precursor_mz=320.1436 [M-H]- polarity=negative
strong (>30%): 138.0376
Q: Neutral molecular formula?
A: C16H23N3O2S
Q: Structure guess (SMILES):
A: Cc1ccc2c(c1)NC(=O)C(CC(=O)NCCCN(C)C)S2
Q: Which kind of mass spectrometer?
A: Orbitrap ID-X
Q: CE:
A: 20% (normalized)
